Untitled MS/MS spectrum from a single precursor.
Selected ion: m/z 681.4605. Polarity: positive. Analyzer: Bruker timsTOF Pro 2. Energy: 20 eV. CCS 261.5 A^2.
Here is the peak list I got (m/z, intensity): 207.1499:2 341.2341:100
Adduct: [2M+H]+
Neutral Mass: 340.2263
Formula: C20H28N4O
Rdbe: 9
Groups: amide, secondary amine, benzene ring, pyrazole
Smiles: CCN(CC)C(=O)c1ccc(CNC2CCCc3c2cnn3C)cc1
Name: N,N-diethyl-4-{[(1-methyl-4,5,6,7-tetrahydro-1H-indazol-4-yl)amino]methyl}benzamide
